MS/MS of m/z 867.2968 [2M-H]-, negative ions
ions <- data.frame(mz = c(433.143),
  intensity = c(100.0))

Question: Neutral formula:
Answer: C21H26N2O6S
Question: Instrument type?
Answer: Bruker timsTOF Pro 2
Question: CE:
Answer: 40 eV
Question: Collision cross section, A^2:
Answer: 276.5
